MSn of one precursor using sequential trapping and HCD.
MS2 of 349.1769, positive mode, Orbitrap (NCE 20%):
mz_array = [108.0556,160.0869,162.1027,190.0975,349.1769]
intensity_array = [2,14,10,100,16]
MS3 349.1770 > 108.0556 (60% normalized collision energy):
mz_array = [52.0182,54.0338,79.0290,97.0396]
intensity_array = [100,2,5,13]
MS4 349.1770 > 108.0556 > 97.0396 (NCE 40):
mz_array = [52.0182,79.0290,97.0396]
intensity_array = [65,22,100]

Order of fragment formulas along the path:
C19H21N6O+ -(C14H15N3O)-> C5H6N3+
Determine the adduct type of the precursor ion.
[M+H]+
Give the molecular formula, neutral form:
C19H20N6O
Molecular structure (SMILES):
O=C(Nc1ccc(-c2cnc[nH]2)cc1)C1CCN(c2cnccn2)CC1
